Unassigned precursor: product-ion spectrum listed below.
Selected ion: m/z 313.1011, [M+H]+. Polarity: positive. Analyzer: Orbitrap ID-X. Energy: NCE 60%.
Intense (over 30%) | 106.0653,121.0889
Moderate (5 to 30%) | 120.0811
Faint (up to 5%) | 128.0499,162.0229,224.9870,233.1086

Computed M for [M+H]+: 313.1011 - 1.0073 = 312.0938
5 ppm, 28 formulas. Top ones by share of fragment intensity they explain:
C14H17FN2O3S -1.8 ppm, 99%
C17H16N2O2S +1.8 ppm, 98%
C12H11F3N6O -2.6 ppm, 99%
C12H17ClN6S +4.6 ppm, 99%
Fragment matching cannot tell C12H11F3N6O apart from C17H16N2O2S; the correct formula is C17H16N2O2S (+1.8 ppm, RDBE 11).
Key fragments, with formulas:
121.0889 C8H11N+, loss of C9H6NO2S
120.0811 C8H10N+, loss of C9H7NO2S
106.0653 C7H8N+, loss of C10H9NO2S
Annotation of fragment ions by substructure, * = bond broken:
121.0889 *Nc1ccc(C)cc1C
120.0811 *Nc1ccc(C)cc1C
Everything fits N-(2,4-dimethylphenyl)-8-quinolinesulfonamide, C17H16N2O2S, SMILES Cc1ccc(NS(=O)(=O)c2cccc3cccnc23)c(C)c1.
